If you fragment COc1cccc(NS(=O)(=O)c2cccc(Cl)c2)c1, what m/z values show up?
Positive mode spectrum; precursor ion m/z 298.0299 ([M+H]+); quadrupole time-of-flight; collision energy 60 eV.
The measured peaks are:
mz <- c(65.038, 66.046, 74.014, 75.022, 77.038, 79.042, 80.026, 80.050, 92.049, 93.057, 94.065, 95.049, 106.063, 107.037, 110.063, 111.000, 122.059, 123.068, 123.072)
h <- c(122, 109, 23, 32, 158, 999, 71, 96, 70, 436, 691, 999, 32, 161, 23, 105, 56, 81, 22)
ion <- c("C5H5+", "C5H6+", "C6H2+", "C6H3+", "C6H5+", "C5H5N+", NA, "C5H6N+", "C6H6N+", "C6H7N+", "C6H8N+", "C6H7O+", NA, "C6H5NO+", NA, "C6H4Cl+", "C7H8NO+", "C7H9NO+", NA)
Collision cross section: 162.6
